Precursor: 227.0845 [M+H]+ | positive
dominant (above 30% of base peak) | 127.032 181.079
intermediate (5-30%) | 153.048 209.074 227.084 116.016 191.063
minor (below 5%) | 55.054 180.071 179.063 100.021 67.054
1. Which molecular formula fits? C10H14N2O2S
2. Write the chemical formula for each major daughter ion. 209.074 C10H13N2OS+; 191.063 C10H11N2S+; 181.079 C9H13N2S+; 153.048 C7H9N2S+; 127.032 C5H7N2S+
3. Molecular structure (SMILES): Cc1csc(N2CCC(C(=O)O)CC2)n1
4. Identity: 1-(4-methyl-1,3-thiazol-2-yl)piperidine-4-carboxylic acid
5. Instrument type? Orbitrap ID-X
6. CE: NCE 45%
